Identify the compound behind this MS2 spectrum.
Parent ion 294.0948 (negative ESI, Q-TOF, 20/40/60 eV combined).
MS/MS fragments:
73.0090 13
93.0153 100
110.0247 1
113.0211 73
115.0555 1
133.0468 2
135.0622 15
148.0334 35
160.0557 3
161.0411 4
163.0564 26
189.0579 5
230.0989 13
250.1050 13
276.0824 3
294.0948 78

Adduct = [M-H]-
Formula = C15H15F2NO3
Smiles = O=C(O)C1CC1C(=O)NC(c1cc(F)ccc1F)C1CC1
